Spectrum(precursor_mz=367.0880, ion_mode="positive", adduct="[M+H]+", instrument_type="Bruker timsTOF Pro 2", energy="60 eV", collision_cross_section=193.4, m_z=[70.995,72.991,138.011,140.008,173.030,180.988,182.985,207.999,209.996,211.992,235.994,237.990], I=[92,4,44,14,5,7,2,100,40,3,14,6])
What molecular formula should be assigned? C17H19ClN2O3S
What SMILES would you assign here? CC(C)OC(=O)CCNC(=O)Cc1csc(-c2ccc(Cl)cc2)n1
